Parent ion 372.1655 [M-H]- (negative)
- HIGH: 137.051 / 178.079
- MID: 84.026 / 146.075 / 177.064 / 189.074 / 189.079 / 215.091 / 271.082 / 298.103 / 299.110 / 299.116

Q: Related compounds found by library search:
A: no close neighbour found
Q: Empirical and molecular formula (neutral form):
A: C16H22F3N5O2
Q: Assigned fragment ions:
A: 271.082 C11H10F3N4O-, 177.064 C7H8F3N2-, 137.051 C7H6FN2-
Q: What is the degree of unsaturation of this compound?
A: 7
Q: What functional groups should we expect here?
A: amide; pyrazole; trifluoromethyl
Q: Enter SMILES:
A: CC(=O)NC(C)(C)c1noc(C(C)c2c(C)nn(CC(F)(F)F)c2C)n1
Q: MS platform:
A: Bruker timsTOF Pro 2
Q: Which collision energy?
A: 40 eV
Q: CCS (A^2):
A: 193.8
